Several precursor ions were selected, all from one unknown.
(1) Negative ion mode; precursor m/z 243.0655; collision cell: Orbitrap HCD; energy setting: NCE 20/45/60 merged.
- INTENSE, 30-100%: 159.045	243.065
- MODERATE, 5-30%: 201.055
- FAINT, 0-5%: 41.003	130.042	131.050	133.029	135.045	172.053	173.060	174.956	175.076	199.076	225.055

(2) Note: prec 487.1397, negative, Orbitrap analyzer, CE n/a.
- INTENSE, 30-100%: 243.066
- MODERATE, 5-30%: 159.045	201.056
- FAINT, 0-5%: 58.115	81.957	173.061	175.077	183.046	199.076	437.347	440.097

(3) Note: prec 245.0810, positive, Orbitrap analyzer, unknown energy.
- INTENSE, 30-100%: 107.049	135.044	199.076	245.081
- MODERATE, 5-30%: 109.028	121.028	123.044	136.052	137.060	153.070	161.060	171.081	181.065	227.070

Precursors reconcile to 244.0728 from 243.0655 as [M-H]-, 244.0735 from 487.1397 as [2M-H]-, 244.0737 from 245.0810 as [M+H]+.
{"formula": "C14H12O4", "class": "Phenylpropanoids and polyketides / Stilbenes", "np_class": "Shikimates and Phenylpropanoids; Stilbenoids; Monomeric stilbenes", "name": "piceatannol", "smiles": "Oc1cc(O)cc(C=Cc2ccc(O)c(O)c2)c1", "reported_from": "Rheum rhaponticum, Rheum rhabarbarum and others"}
